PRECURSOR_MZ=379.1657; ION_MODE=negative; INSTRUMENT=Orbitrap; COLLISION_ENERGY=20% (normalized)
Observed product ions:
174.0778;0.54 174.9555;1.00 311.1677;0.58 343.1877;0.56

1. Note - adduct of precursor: [M+Cl]-
2. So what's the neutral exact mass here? 344.1961
3. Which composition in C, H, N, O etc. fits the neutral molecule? C17H24N6O2
4. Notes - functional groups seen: methoxy; urea; pyridine
5. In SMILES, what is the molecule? COCCC1(NC(=O)NCc2nc(-c3ccccn3)n[nH]2)CCCC1
